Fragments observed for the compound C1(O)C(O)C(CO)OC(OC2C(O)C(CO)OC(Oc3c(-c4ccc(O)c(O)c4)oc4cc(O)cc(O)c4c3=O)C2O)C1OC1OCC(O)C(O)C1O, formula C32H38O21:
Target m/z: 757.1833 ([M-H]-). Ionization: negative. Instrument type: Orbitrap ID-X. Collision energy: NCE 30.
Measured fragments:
178.9980 <114>  299.0182 <41> [C15H7O7-]  300.0258 <999> [C15H8O7-]  301.0338 <215> [C15H9O7-]  462.0786 <65> [C21H18O12-]
595.1298 <223> [C26H27O16-]
